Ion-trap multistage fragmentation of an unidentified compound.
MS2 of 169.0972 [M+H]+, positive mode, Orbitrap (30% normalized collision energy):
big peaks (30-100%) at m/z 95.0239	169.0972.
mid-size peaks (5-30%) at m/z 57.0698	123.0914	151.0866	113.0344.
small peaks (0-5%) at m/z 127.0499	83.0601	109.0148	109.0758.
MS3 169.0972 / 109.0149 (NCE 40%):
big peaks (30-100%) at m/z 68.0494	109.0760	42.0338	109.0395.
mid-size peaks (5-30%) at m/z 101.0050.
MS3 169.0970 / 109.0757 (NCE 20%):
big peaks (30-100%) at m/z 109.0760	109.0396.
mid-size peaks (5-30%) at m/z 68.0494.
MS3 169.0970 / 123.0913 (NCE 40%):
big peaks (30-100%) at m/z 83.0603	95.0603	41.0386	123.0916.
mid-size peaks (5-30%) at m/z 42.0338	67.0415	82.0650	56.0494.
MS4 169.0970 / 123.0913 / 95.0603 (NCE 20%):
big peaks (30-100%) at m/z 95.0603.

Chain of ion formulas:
C8H13N2O2+, minus C3H10N gives C5H3NO2+
C8H13N2O2+, minus C2H4O2 gives C6H9N2+
C8H13N2O2+, minus CH2O2 gives C7H11N2+, minus C2H4 gives C5H7N2+
Assigned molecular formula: C8H12N2O2. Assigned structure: C(C(C)C)n1ccc(C(=O)O)n1. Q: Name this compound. 1-ISOBUTYL-1H-PYRAZOLE-3-CARBOXYLIC ACID.
